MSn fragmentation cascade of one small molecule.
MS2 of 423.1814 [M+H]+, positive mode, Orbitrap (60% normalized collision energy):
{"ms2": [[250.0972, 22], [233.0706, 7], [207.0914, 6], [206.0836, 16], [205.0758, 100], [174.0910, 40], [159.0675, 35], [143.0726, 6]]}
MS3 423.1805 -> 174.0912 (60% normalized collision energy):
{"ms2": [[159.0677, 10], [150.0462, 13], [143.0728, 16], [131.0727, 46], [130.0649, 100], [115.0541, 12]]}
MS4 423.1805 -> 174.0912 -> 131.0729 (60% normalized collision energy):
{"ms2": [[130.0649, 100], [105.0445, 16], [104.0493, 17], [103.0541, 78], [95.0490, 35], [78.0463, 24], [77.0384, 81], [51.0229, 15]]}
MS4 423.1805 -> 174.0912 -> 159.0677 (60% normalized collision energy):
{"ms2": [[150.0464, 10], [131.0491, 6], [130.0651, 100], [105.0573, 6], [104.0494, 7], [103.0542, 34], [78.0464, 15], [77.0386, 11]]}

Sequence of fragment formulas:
C26H23N4O2+ -(C15H11N3O)-> C11H12NO+ -(C2H3O)-> C9H9N+
C26H23N4O2+ -(C15H11N3O)-> C11H12NO+ -(CH3)-> C10H9NO+
{"formula": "C26H22N4O2", "smiles": "COc1ccc2[nH]cc(CCNC(=O)c3cc(-c4ccccn4)nc4ccccc34)c2c1", "name": "N-[2-(5-METHOXY-1H-INDOL-3-YL)ETHYL]-2-(PYRIDIN-2-YL)QUINOLINE-4-CARBOXAMIDE"}
